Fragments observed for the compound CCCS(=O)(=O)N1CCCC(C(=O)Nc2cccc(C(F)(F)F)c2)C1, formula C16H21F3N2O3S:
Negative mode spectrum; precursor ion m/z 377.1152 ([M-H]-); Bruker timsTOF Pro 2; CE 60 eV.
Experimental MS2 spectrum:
63.963   2 | 77.979   4 | 104.990   6 | 120.026   4 | 148.044   8 | 160.038   100 | 271.108   4
CCS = 178.9
